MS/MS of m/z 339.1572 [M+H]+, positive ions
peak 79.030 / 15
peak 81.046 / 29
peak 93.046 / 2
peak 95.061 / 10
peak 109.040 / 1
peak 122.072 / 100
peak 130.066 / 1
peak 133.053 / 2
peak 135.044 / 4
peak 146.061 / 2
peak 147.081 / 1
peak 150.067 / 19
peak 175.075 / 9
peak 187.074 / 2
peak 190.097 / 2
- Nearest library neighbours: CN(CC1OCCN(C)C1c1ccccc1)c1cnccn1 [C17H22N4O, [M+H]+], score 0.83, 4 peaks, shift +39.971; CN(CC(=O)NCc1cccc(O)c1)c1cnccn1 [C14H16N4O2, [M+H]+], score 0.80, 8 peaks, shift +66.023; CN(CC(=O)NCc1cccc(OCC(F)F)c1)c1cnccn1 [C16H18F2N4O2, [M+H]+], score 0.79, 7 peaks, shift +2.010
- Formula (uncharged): C17H18N6O2
- Ion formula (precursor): C17H19N6O2+
- Major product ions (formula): 150.067 C7H8N3O+; 122.072 C6H8N3+; 81.046 C4H5N2+; 79.030 C4H3N2+
- Structure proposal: COc1ccccc1-c1cc(NC(=O)CN(C)c2cnccn2)[nH]n1
- Identity: N-[3-(2-methoxyphenyl)-1H-pyrazol-5-yl]-2-[methyl(pyrazin-2-yl)amino]acetamide
- Which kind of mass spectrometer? Bruker timsTOF Pro 2
- Collision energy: 60 eV
- Collision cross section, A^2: 184.4
